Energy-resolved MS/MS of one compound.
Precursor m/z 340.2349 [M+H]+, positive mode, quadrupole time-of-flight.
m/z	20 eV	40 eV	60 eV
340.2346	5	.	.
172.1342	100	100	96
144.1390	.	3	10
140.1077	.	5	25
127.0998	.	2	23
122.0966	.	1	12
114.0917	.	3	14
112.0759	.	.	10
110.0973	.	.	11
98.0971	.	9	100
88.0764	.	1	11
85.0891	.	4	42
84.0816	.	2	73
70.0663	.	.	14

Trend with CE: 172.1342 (C9H18NO2+) dominant early, 98.0971 (C6H12N+) dominant late.
1. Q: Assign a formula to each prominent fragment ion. 172.1342 C9H18NO2+; 140.1077 C8H14NO+; 127.0998 C5H11N4+; 122.0966 C8H12N+; 114.0917 C6H12NO+; 112.0759 C6H10NO+; 110.0973 C7H12N+; 98.0971 C6H12N+
2. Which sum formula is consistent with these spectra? C16H29N5O3
3. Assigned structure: C1(Cn2nnnc2CN2CC(COC)OC(C)(C)C2)CCOCC1
4. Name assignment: 6-(methoxymethyl)-2,2-dimethyl-4-({1-[(oxan-4-yl)methyl]-1H-1,2,3,4-tetrazol-5-yl}methyl)morpholine
